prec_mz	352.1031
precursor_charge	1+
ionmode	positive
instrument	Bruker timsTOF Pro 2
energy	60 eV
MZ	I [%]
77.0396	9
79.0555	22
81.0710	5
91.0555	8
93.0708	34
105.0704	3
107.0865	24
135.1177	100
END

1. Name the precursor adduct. [M+H]+
2. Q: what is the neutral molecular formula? C16H22BrN3O
3. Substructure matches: amide; pyrazole; aryl bromide
4. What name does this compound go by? N-(adamantan-2-yl)-3-(4-bromo-1H-pyrazol-1-yl)propanamide
5. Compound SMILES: O=C(CCn1cc(Br)cn1)NC1C2CC3CC(C2)CC1C3
